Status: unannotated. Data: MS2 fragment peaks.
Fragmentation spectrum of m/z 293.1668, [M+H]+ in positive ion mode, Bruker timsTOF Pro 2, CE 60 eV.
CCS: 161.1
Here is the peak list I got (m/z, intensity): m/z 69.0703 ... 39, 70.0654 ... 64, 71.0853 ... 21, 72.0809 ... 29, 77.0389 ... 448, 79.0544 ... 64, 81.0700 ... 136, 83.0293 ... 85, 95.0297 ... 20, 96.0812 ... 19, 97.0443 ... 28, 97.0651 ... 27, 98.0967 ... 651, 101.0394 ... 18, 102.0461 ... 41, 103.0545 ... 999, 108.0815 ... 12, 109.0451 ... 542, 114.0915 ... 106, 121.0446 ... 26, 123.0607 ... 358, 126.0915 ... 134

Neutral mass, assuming [M+H]+: 293.1668 - 1.0073 = 292.1595 Da.
Candidates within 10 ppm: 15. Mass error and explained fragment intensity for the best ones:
C16H21FN2O2 +2.8 ppm, 97%
C16H24N2OS -4.8 ppm, 71%
C19H20N2O +6.7 ppm, 71%
C9H18F2N8O +8.1 ppm, 73%
Chosen: C16H21FN2O2. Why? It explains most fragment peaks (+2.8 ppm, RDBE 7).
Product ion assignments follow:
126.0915 C7H12NO+, loss of C9H10FNO
123.0607 C8H8F+, loss of C8H14N2O2
109.0451 C7H6F+, loss of C9H16N2O2; fluorobenzyl
103.0545 C8H7+, loss of C8H15FN2O2
98.0967 C6H12N+, loss of C10H10FNO2
81.0700 C6H9+, loss of C10H13FN2O2
77.0389 C6H5+, loss of C10H17FN2O2; phenyl
The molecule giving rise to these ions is C(=O)(CCc1ccccc1F)N1CC(C(N)=O)CCC1C (C16H21FN2O2).
